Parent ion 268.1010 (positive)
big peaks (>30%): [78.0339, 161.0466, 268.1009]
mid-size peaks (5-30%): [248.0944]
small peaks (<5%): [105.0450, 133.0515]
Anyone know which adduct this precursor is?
[M+H]+
Possible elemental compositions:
C11H11F2N5O (+2.1 ppm), C9H16F2N3O2P (-4.1 ppm), C8H18ClN5OS (+6.2 ppm); 17 CHNOPSFCl formulas within 10 ppm
Write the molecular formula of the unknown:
C11H11F2N5O
Note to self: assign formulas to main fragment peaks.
248.0944 C11H11FN5O+; 161.0466 C7H5N4O+
Tentative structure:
Cn1nnc2c(C(=O)N3CCC(F)(F)C3)ccnc21
Instrument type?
Bruker timsTOF Pro 2
Collision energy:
20/40/60 eV combined
Collision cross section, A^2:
152.7
